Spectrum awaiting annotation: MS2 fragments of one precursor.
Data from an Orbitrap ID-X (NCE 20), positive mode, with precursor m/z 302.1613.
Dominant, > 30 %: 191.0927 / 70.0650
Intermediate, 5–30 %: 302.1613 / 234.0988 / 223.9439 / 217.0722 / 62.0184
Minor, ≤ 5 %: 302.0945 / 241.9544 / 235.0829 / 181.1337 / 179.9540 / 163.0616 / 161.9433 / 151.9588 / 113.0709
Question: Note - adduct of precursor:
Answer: [M+H]+
Question: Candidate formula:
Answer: C15H19N5O2
Question: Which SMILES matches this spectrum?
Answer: N#Cc1nccnc1OC1CCN(C(=O)NC2CCCC2)C1
